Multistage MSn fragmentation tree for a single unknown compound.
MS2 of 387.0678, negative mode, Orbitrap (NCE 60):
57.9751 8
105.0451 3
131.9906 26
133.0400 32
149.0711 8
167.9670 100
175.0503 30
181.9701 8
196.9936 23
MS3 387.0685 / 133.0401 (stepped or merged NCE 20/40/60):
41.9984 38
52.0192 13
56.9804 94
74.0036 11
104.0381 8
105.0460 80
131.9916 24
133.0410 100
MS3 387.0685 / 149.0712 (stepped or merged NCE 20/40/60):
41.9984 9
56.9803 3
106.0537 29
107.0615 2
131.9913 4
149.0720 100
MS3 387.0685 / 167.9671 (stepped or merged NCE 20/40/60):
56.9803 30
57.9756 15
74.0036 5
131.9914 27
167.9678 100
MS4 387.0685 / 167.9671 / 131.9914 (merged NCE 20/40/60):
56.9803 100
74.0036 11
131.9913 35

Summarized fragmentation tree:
C18H16ClN4O2S-, minus C11H11ClN2OS gives C7H5N2O-
C18H16ClN4O2S-, minus C10H7ClN2OS gives C8H9N2O-
C18H16ClN4O2S-, minus C11H13N3O2 gives C7H3ClNS-, minus ClH gives C7H2NS-
Q: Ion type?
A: [M-H]-
Q: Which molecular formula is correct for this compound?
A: C18H17ClN4O2S
Q: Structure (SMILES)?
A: CC(=O)Nc1ccc(NC(=O)CN(C)c2nc3c(Cl)cccc3s2)cc1
